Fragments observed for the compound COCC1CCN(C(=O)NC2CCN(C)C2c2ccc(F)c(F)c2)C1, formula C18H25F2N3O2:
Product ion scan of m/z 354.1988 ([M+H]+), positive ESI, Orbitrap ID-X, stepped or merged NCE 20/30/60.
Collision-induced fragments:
44.049 24 C2H6N+
45.034 14 C2H5O+
67.054 7 C5H7+
70.065 8 C4H8N+
84.081 11 C5H10N+
116.107 65
142.086 14
173.060 8
194.079 6 C11H10F2N+
196.094 9 C11H12F2N+
239.099 100 C12H13F2N2O+
354.199 22 C18H26F2N3O2+
